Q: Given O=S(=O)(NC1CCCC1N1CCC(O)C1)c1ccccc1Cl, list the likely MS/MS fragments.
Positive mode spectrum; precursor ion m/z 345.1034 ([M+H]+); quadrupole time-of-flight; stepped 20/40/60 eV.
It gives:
abundant (above 30% of base peak):
111.0001 / 345.1041
less abundant (5-30%):
136.1125 / 139.0062 / 154.1231 / 174.9618 / 191.9883 / 258.0355
low abundance (below 5%):
67.0549 / 70.0656 / 75.0234 / 88.0762 / 96.0810 / 113.0839 / 126.0918 / 327.0934
CCS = 174.0
